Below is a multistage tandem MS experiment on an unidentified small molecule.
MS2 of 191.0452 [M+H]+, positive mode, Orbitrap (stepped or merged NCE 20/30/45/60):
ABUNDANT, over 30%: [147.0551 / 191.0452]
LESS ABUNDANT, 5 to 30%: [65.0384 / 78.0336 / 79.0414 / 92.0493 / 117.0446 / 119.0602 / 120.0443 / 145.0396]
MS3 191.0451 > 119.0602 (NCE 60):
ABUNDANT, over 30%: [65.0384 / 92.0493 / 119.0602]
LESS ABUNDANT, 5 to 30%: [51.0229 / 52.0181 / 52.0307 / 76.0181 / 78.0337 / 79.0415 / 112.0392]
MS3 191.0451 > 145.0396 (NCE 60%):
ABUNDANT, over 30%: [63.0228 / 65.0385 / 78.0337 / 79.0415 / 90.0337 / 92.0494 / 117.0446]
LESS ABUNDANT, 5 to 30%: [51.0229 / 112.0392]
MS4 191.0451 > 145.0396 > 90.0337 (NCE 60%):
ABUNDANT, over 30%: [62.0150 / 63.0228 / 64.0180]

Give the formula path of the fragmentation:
C9H7N2O3+ -(C2O3)-> C7H7N2+
C9H7N2O3+ -(CH2O2)-> C8H5N2O+ -(C2HNO)-> C6H4N+
{"formula": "C9H6N2O3", "class": "Organoheterocyclic compounds / Diazanaphthalenes", "name": "4-HYDROXY-1,6-NAPHTHYRIDINE-3-CARBOXYLIC ACID", "smiles": "O=c1c(C(=O)O)c[nH]c2ccncc12"}
